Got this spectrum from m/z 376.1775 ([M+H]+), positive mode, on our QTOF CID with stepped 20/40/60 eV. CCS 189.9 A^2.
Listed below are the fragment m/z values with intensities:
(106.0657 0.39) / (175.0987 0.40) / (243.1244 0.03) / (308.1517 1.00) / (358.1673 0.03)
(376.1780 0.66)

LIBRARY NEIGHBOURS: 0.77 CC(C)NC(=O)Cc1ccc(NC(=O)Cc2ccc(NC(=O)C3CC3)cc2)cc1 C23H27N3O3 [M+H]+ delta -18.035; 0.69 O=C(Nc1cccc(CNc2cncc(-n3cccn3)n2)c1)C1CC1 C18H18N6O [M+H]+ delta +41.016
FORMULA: C21H21N5O2
SMILES: Cc1nc(-c2cccc(NC(=O)Cc3ccc(NC(=O)C4CC4)cc3)c2)n[nH]1
NAME: N-[4-({[3-(5-methyl-1H-1,2,4-triazol-3-yl)phenyl]carbamoyl}methyl)phenyl]cyclopropanecarboxamide
